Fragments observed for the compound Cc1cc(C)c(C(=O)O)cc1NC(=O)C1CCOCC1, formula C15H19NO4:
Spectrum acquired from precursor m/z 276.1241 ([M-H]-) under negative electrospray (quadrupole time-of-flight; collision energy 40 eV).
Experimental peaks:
98.0615 11
120.0817 22
128.0714 100
146.0602 4
184.1130 2
232.1344 21
Ion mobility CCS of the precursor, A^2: 169.8
